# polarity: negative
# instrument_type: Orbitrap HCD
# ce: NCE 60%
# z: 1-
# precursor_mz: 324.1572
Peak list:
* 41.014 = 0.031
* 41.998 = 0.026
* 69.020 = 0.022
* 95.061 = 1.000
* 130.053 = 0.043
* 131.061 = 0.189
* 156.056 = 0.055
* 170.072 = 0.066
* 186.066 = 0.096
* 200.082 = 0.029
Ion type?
[M-H]-
Which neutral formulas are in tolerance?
C16H27N3S2 (-0.5 ppm), C8H20F5N7O (-1.5 ppm), C16H19N7O (-1.9 ppm), C13H25F2N3O2S (+2.8 ppm), C18H28ClNS (+4.2 ppm); 16 CHNOPSFCl formulas within 5 ppm
Anyone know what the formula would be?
C16H19N7O
Peak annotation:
95.061 C5H7N2-
Which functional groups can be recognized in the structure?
amide; benzene ring; pyrazole
Report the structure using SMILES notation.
Cc1cc(C)n(CCNC(=O)c2ccc(C)c(-n3cnnn3)c2)n1
Best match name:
EiM08-40251
